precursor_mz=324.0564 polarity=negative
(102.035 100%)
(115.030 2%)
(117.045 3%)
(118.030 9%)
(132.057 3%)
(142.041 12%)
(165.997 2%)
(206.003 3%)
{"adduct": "[M-H]-", "candidate_formulas": "C15H11N5O2S (+1.0 ppm), C11H17Cl2F4NO (+4.1 ppm), C10H17ClF4NO2P (+4.7 ppm), C8H14ClFN7O2P (+5.4 ppm), C11H11N5O7 (-6.7 ppm); 81 CHNOPSFCl formulas within 10 ppm", "formula": "C15H11N5O2S", "groups": "nitrile; sulfonamide; benzene ring", "smiles": "C(#N)c1cccc(S(=O)(=O)Nc2ncn(-c3ccccc3)n2)c1", "instrument": "Bruker timsTOF Pro 2", "collision_energy": "60 eV", "ccs": "173.8"}
